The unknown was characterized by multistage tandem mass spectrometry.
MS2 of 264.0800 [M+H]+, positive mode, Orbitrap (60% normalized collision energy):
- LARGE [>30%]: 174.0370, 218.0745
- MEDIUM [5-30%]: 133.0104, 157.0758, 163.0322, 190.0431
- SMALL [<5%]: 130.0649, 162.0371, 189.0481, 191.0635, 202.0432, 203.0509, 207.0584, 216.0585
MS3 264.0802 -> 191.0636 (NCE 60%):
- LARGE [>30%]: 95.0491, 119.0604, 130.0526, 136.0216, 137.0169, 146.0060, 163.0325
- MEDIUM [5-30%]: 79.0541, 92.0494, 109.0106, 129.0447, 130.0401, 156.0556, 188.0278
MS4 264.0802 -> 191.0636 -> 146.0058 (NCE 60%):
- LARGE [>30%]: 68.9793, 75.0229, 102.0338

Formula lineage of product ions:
C12H14N3O2S+ -(C2H3NO2)-> C10H11N2S+ -(C2H7N)-> C8H4NS+
{"formula": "C12H13N3O2S", "smiles": "O=C(O)CNc1ncnc2sc3c(c12)CCCC3"}
